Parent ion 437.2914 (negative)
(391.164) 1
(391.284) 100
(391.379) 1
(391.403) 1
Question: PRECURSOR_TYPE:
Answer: [M+HCOO]-
Question: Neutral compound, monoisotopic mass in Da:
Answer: 392.2927
Question: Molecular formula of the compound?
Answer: C24H40O4
Question: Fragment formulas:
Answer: 391.284 C24H39O4-
Question: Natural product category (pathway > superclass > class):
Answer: Terpenoids > Steroids
Question: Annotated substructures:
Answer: carboxylic acid; alcohol; steroid-type tetracycle
Question: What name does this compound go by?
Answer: Deoxycholic acid
Question: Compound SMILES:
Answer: CC(CCC(=O)O)C1CCC2C3CCC4CC(O)CCC4(C)C3CC(O)C12C
Question: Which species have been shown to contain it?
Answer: Homo sapiens
Question: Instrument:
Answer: Orbitrap ID-X
Question: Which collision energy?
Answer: 20% (normalized)
